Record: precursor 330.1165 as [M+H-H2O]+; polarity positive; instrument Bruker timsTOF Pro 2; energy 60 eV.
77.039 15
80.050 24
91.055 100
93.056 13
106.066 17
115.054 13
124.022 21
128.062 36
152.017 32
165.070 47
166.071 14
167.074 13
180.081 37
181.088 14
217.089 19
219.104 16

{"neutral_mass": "347.1191", "candidate_formulas": "C9H23FN5O4PS (+1.6 ppm), C18H21NO4S (+1.9 ppm), C16H23F2NOS2 (+2.5 ppm), C12H23F2NO6S (-4.7 ppm), C14H17N7O2S (+9.6 ppm); 71 CHNOPSFCl formulas within 10 ppm", "formula": "C18H21NO4S", "fragments": "152.017 C7H6NOS+; 124.022 C6H6NS+; 115.054 C9H7+; 106.066 C7H8N+; 91.055 C7H7+; 77.039 C6H5+", "diagnostic_ions": "91.055 = benzyl/tropylium; 77.039 = phenyl", "name": "2-[3-(2-tert-butylbenzenesulfonamido)phenyl]acetic acid", "smiles": "CC(C)(C)c1ccccc1S(=O)(=O)Nc1cccc(CC(=O)O)c1"}
